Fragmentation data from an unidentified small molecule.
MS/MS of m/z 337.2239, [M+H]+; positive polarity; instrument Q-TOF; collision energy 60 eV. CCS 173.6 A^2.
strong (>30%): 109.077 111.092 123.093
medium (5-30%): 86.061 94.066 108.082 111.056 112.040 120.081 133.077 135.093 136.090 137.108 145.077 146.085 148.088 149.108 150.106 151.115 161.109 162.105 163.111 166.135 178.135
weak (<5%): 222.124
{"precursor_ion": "C17H29N4O3+", "formula": "C17H28N4O3", "groups": "urea; pyrazole", "smiles": "Cc1nn(C)c(C)c1C1OCCC1NC(=O)NC(C)C1CCOC1", "name": "1-[1-(oxolan-3-yl)ethyl]-3-[(2R,3S)-2-(1,3,5-trimethyl-1H-pyrazol-4-yl)oxolan-3-yl]urea"}
